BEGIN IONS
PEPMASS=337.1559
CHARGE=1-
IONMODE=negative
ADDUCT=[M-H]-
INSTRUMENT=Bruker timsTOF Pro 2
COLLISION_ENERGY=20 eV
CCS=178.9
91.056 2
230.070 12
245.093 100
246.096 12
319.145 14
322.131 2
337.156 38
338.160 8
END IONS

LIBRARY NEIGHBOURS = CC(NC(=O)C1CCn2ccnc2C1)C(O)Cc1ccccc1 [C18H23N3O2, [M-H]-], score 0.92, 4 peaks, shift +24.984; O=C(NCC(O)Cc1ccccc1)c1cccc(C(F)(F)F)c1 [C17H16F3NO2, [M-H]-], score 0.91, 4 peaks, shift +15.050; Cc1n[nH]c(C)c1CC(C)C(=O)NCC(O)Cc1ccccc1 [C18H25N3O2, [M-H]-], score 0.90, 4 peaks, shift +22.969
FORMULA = C20H22N2O3
PRECURSOR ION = C20H21N2O3-
NEUTRAL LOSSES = H2O (water) to 319.145; C7H8 (toluene) to 245.093
SMILES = COc1ccc2[nH]cc(CC(=O)NCC(O)Cc3ccccc3)c2c1
